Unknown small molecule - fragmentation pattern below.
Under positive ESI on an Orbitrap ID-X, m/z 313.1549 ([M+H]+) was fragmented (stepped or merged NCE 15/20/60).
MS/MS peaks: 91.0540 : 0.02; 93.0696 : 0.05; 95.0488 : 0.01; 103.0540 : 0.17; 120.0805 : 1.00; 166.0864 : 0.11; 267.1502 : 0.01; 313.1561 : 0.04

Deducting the [M+H]+ adduct from the precursor gives 313.1549 - 1.0073 = 312.1476 Da.
Note: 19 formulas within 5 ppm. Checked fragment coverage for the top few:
C18H20N2O3 +0.7 ppm, 100%
C11H20N8OS -1.5 ppm, 99%
C15H21FN2O4 -2.9 ppm, 100%
Result: C18H20N2O3 (+0.7 ppm, RDBE 10). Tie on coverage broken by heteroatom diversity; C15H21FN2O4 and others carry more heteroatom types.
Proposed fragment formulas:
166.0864 C9H12NO2+, loss of C9H9NO
120.0805 C8H10N+, loss of C10H11NO3; phenylalanine immonium
103.0540 C8H7+, loss of C10H14N2O3
93.0696 C7H9+, loss of C11H12N2O3
Cleavage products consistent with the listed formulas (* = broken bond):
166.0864 *NC(Cc1ccccc1)C(=O)O
120.0805 *C(N)Cc1ccccc1
Verdict: H-phe-phe-oh, formula C18H20N2O3, SMILES NC(Cc1ccccc1)C(=O)NC(Cc1ccccc1)C(=O)O.
